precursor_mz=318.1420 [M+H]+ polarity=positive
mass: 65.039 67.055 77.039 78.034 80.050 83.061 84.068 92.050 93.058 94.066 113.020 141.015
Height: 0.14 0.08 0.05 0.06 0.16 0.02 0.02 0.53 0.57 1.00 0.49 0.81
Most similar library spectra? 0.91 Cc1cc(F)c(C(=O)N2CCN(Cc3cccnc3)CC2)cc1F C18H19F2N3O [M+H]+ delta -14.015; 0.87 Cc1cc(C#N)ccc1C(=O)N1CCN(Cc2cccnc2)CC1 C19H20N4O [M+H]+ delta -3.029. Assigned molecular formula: C17H17F2N3O. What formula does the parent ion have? C17H18F2N3O+. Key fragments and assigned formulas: 141.015 C7H3F2O+; 113.020 C6H3F2+; 94.066 C6H8N+; 93.058 C6H7N+; 92.050 C6H6N+. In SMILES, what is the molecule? O=C(c1cccc(F)c1F)N1CCN(Cc2cccnc2)CC1. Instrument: Bruker timsTOF Pro 2. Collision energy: 60 eV. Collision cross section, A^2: 171.3.
